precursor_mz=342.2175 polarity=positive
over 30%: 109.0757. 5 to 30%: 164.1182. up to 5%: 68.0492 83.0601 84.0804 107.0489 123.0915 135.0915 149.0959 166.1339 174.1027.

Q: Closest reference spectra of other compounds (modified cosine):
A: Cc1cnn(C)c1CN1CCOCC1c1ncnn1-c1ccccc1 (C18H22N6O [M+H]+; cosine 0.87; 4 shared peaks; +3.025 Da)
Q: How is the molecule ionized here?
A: [M+H]+
Q: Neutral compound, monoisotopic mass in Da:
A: 341.2103
Q: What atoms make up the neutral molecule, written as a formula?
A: C20H27N3O2
Q: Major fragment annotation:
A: 164.1182 C9H14N3+, 109.0757 C6H9N2+
Q: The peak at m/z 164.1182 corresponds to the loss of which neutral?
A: C11H14O2
Q: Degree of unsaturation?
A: 9
Q: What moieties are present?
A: amide, benzene ring, piperidine, imidazole
Q: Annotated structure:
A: CC(C)c1ccc(OCC(=O)N2CCC(c3cncn3C)CC2)cc1
Q: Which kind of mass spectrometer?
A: Orbitrap ID-X
Q: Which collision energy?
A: NCE 60
